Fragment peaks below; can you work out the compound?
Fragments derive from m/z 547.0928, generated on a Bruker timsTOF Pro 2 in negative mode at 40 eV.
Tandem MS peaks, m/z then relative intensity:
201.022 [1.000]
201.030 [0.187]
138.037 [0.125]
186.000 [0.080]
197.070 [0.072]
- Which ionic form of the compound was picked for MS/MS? [2M-H]-
- Precursor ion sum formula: C22H27O12S2-
- Elemental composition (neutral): C11H14O6S
- Which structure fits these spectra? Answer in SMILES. COc1ccc(S(=O)(=O)CCC(=O)O)cc1OC
